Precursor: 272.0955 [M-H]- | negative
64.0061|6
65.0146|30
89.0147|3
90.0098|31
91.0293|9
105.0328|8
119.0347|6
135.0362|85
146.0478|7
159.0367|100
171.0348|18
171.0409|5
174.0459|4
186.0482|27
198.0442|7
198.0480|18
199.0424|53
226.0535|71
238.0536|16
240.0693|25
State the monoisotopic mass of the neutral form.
273.1026
Formula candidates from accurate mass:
C13H12FN5O (+0.7 ppm), C12H19NO4S (-2.6 ppm), C10H13F2N5O2 (-3.5 ppm), C8H18F2N3O3P (-9.5 ppm); 24 CHNOPSFCl formulas within 10 ppm
Molecular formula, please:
C13H12FN5O
The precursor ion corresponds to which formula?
C13H11FN5O-
State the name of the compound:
2-{4-[(4-fluorophenyl)amino]-1H-pyrazolo[3,4-d]pyrimidin-1-yl}ethan-1-ol
Structure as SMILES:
OCCn1ncc2c(Nc3ccc(F)cc3)ncnc21
MS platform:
Bruker timsTOF Pro 2
Energy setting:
60 eV
Collision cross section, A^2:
161.2
